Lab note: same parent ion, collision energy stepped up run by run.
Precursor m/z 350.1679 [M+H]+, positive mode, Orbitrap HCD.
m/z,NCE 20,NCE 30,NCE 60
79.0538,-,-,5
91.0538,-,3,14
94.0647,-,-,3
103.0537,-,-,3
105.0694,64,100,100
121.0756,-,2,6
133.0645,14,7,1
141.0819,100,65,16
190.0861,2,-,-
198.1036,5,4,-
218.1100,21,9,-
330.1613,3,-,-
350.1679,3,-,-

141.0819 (C7H10FN2+) is most intense at low collision energy but is overtaken by 105.0694 (C8H9+) at high collision energy.
1. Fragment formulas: 218.1100 C9H14F2N3O+, 141.0819 C7H10FN2+, 133.0645 C9H9O+, 105.0694 C8H9+, 91.0538 C7H7+
2. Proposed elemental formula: C18H21F2N3O2
3. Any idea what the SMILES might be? c1cccc(CCC(=O)NCc2nc(C3CCC(F)(F)CC3)no2)c1
